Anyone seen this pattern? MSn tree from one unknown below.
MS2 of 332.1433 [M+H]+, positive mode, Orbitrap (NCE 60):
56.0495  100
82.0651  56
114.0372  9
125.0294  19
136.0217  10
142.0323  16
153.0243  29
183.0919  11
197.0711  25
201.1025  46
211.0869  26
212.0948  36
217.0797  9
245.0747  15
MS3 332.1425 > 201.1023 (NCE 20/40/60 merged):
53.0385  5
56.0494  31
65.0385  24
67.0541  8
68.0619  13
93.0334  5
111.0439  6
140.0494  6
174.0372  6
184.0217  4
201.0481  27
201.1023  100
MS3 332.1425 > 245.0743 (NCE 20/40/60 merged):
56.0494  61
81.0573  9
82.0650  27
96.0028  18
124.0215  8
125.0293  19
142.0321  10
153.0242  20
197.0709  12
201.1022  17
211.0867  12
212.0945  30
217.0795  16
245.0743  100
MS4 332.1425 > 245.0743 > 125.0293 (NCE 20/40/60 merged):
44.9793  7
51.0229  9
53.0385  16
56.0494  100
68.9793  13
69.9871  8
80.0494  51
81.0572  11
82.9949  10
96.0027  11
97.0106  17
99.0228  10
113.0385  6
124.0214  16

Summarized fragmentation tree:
C17H22N3O2S+ -(C5H9NOS)-> C12H13N2O+
C17H22N3O2S+ -(C4H9NO)-> C13H13N2OS+ -(C7H6NO)-> C6H7NS+
formula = C17H21N3O2S
smiles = Cc1c(CC(=S)N2CCOCC2)c(=O)n(-c2ccccc2)n1C
